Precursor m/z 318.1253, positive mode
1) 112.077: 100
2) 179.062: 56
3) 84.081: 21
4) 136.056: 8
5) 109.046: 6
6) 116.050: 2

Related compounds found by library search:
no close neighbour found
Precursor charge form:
[M+H]+
Molecular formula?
C16H16FN3O3
Known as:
N-[4-(2-fluorophenyl)-1,3-oxazol-2-yl]-1-methyl-6-oxopiperidine-2-carboxamide
Compound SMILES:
C1CCC(=O)N(C)C1C(=O)Nc1nc(-c2ccccc2F)co1
MS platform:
Bruker timsTOF Pro 2
CE:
40 eV
Collision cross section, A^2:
176.0
